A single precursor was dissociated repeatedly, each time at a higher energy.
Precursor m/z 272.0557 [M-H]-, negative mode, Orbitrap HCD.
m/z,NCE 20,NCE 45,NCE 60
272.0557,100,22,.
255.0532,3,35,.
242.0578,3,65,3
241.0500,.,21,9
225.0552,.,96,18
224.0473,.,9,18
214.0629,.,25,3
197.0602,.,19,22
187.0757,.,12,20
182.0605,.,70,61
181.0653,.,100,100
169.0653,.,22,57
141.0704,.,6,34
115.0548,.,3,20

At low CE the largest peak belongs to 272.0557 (C14H10NO5-); by high CE, 181.0653 (C13H9O-) is largest.
Q: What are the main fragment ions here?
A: 255.0532 C14H9NO4-, 242.0578 C14H10O4-, 241.0500 C14H9O4-, 225.0552 C14H9O3-, 224.0473 C14H8O3-, 214.0629 C13H10O3-, 197.0602 C13H9O2-, 181.0653 C13H9O-
Q: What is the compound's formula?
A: C14H11NO5
Q: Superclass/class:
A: Benzene and substituted derivatives / Benzophenones
Q: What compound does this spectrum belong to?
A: Tolcapone
Q: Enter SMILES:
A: Cc1ccc(C(=O)c2cc(O)c(O)c([N+](=O)[O-])c2)cc1
